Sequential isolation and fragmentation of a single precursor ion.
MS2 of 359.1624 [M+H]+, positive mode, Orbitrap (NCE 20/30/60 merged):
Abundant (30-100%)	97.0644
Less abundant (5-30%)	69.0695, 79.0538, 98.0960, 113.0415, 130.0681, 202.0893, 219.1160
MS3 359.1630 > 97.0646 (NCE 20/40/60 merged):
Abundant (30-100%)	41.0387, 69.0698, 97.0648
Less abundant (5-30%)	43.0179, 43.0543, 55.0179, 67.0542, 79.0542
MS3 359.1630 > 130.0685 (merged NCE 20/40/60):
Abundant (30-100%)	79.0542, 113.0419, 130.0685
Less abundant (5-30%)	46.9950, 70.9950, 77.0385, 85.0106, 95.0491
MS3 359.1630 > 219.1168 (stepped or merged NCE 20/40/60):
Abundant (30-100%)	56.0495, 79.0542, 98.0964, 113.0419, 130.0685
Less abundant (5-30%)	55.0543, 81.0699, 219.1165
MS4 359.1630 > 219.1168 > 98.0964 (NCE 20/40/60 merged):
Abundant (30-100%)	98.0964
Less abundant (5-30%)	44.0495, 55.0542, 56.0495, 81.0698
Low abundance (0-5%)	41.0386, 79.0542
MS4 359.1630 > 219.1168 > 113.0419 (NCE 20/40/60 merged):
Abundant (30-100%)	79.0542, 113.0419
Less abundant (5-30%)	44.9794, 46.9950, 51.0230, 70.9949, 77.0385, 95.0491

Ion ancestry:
C16H27N2O5S+ -(C10H18N2O4S)-> C6H9O+
C16H27N2O5S+ -(C10H15NO5)-> C6H12NS+
C16H27N2O5S+ -(C7H8O3)-> C9H19N2O2S+ -(C3H7NO2S)-> C6H12N+
C16H27N2O5S+ -(C7H8O3)-> C9H19N2O2S+ -(C3H10N2O2)-> C6H9S+
FORMULA	C16H26N2O5S
NAME	Cilastatin
SMILES	CC1(C)CC1C(=O)NC(=CCCCCSCC(N)C(=O)O)C(=O)O
